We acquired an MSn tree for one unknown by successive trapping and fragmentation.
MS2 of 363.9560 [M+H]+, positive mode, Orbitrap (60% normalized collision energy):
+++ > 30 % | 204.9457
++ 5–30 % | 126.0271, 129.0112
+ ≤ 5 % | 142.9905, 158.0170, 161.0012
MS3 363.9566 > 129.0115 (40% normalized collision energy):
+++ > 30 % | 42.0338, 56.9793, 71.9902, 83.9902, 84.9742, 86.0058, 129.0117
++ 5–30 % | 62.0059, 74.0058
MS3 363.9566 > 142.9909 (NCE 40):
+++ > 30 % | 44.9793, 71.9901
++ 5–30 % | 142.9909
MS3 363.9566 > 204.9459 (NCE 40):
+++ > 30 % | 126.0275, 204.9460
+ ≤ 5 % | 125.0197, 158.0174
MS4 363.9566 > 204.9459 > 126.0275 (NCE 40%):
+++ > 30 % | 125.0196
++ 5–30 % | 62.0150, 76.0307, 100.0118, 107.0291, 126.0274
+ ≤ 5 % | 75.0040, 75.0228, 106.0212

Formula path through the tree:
C11H9BrF2N3O2S+ -(C7H4BrF2NO)-> C4H5N2OS+
C11H9BrF2N3O2S+ -(C7H6BrF2N)-> C4H3N2O2S+
C11H9BrF2N3O2S+ -(C4H5N3O2S)-> C7H4BrF2+ -(Br)-> C7H4F2+
FORMULA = C11H8BrF2N3O2S
SMILES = NC(=O)c1c(OCc2c(F)cc(Br)cc2F)nsc1N
